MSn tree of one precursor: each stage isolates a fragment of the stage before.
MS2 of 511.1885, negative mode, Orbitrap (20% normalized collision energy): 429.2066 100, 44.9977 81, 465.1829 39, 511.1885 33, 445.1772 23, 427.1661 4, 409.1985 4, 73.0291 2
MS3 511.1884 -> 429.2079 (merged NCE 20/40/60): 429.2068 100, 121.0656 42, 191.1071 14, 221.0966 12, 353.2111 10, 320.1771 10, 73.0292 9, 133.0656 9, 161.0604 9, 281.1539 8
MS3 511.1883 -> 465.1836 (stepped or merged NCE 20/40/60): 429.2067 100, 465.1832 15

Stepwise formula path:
C26H33ClFO7- -(CH3ClO2)-> C25H30FO5-
C26H33ClFO7- -(CH2O2)-> C25H31ClFO5-
Question: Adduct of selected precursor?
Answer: [M+HCOO]-
Question: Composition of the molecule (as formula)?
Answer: C25H32ClFO5
Question: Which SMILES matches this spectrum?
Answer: CCC(=O)OC1(C(=O)CCl)C(C)CC2C3CCC4=CC(=O)C=CC4(C)C3(F)C(O)CC21C
Question: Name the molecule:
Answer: Clobetasol propionate
